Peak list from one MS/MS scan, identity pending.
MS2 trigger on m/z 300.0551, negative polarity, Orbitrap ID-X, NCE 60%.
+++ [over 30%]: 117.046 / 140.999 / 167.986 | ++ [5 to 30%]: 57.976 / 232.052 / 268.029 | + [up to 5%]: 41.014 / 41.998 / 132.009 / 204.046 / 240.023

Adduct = [M-H]-
Precursor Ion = C15H11ClN3O2-
Neutral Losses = CH4O (methanol) to 268.029
Formula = C15H12ClN3O2
Groups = amide; methoxy; benzene ring; pyrazole; aryl chloride
Name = N-(5-chloro-2-methoxyphenyl)-1H-indazole-3-carboxamide
Smiles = c1cc(OC)c(NC(=O)c2n[nH]c3ccccc23)cc1Cl
